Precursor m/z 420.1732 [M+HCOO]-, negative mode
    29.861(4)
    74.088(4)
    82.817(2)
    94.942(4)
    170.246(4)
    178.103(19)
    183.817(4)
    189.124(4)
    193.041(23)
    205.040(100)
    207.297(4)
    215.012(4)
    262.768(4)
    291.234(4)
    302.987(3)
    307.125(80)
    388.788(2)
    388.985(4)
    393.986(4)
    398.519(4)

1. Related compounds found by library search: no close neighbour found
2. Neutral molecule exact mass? 375.1747
3. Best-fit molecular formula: C23H22FN3O
4. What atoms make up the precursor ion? C24H23FN3O3-
5. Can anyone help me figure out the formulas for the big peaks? 307.125 C19H16FN2O-; 205.040 C13H5N2O-
6. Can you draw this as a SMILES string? N#CCCCn1cc(C(=O)N(Cc2ccc(F)cc2)C2CC2)c2ccccc21
7. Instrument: Bruker timsTOF Pro 2
8. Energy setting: 20/40/60 eV combined
9. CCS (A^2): 203.4
